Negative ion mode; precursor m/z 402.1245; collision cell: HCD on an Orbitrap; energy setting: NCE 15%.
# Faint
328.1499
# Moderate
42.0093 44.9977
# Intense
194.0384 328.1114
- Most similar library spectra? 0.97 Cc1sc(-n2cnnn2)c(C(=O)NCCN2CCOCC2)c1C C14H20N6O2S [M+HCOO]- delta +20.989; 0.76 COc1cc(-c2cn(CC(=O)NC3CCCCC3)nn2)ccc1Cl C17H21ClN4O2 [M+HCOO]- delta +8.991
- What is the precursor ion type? [M+HCOO]-
- Formula: C17H19N5O2S
- Which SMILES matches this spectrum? COc1ccc(CCNC(=O)c2c(-n3cnnn3)sc(C)c2C)cc1
